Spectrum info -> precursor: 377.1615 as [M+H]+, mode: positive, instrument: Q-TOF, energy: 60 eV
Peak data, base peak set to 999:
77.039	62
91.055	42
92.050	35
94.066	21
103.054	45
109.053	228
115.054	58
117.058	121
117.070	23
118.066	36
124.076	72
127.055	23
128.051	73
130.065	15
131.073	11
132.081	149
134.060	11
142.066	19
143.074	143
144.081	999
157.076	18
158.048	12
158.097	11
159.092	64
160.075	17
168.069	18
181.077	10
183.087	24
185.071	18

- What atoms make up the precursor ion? C21H21N4O3+
- Note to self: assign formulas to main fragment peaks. 144.081 C10H10N+, 143.074 C10H9N+, 132.081 C9H10N+
- What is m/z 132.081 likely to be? C9H10N+
- Which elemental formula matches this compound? C21H20N4O3
- Please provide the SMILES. COc1ccccc1NC(=O)Cc1noc(Cc2cn(C)c3ccccc23)n1
